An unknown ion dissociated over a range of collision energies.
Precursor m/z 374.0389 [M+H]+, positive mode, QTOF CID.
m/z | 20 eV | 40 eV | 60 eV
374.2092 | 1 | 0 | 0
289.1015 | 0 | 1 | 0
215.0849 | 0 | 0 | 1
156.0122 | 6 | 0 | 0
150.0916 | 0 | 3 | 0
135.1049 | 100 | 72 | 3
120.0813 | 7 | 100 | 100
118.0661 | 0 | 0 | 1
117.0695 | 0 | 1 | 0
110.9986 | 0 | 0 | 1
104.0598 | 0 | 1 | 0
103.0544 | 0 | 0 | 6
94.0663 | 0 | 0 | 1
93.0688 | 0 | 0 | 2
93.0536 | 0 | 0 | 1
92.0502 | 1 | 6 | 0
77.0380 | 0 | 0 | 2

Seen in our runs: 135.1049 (C9H13N+) tops the low-energy scan, 120.0813 (C8H10N+) tops the high-energy scan.
Which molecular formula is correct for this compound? C16H17Cl2NO3S. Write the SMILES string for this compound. COc1c(S(=O)(=O)Nc2ccccc2C(C)C)ccc(Cl)c1Cl.
